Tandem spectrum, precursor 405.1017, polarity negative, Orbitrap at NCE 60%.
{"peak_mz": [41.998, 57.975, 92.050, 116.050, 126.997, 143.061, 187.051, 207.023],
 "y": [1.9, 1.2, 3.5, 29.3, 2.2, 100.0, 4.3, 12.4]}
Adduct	[M-H]-
Formula	C21H18N4O3S
Smiles	O=S(=O)(Nc1ccc(OCc2ccncc2)cc1)c1cnn(-c2ccccc2)c1
